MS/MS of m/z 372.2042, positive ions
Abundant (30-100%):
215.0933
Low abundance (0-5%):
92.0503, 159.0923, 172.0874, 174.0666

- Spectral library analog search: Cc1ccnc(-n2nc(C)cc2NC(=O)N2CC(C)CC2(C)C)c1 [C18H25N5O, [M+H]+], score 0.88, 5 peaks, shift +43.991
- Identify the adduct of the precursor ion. [M+H]+
- What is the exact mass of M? 371.1957
- Candidate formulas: C14H28F3N5OS (+0.7 ppm), C15H33NO7S (-2.3 ppm), C19H25N5O3 (+3.2 ppm), C15H30FNO8 (+3.7 ppm), C16H27ClFN7 (-8.4 ppm); 49 CHNOPSFCl formulas within 10 ppm
- What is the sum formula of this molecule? C19H25N5O3
- For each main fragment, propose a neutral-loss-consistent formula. 215.0933 C11H11N4O+; 92.0503 C6H6N+
- Best-matching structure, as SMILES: N(C(=O)N1CCOC2(CCCOC2)C1)c1cc(C)nn1-c1cc(C)ccn1
- Instrument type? Bruker timsTOF Pro 2
- Collision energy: 40 eV
- CCS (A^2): 190.0
